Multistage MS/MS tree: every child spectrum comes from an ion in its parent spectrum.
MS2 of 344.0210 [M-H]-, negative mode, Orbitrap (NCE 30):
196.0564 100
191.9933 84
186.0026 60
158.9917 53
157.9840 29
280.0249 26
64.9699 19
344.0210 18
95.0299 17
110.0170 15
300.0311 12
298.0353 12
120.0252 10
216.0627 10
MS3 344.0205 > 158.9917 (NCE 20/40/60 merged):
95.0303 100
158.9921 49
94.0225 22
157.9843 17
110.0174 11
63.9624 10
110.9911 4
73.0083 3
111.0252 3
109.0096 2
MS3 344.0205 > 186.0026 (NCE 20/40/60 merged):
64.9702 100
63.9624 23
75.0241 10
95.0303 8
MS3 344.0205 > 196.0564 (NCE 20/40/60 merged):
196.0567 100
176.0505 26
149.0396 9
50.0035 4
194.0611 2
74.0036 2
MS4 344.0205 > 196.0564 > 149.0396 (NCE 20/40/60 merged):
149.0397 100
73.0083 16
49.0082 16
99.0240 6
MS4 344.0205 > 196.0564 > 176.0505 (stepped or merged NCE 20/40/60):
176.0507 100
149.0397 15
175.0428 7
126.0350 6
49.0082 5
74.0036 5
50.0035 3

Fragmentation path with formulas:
C14H9F3NO4S- -(C8H5F2NO2)-> C6H4FO2S-
C14H9F3NO4S- -(C7H4F2O2)-> C7H5FNO2S-
Question: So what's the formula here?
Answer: C14H10F3NO4S
Question: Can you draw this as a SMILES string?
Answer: O=C(O)c1ccc(F)c(CNS(=O)(=O)c2ccc(F)cc2F)c1
